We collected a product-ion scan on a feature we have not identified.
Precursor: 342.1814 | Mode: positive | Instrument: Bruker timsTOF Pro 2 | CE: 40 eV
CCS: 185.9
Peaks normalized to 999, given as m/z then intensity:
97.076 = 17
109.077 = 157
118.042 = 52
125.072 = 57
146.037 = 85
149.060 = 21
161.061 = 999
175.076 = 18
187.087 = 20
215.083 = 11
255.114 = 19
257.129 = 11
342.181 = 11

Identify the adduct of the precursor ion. [M+H]+
Formula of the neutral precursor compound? C19H23N3O3
Translate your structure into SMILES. O1CCC(NCc2cc3cc(OC)ccc3o2)C1c1cn(C)nc1C
Can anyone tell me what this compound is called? (2R,3S)-2-(1,3-dimethyl-1H-pyrazol-4-yl)-N-[(5-methoxy-1-benzofuran-2-yl)methyl]oxolan-3-amine
